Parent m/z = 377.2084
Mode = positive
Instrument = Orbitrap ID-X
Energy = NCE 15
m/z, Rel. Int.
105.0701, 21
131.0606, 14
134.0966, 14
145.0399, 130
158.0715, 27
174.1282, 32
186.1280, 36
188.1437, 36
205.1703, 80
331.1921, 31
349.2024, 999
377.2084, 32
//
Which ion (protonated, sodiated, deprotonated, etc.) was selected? [M+H]+. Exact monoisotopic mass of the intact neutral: 376.2012. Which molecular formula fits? C21H24N6O. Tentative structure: C1C(CNC(=O)c2ccc(-n3cnnn3)cc2)CCN1CCc1ccccc1.
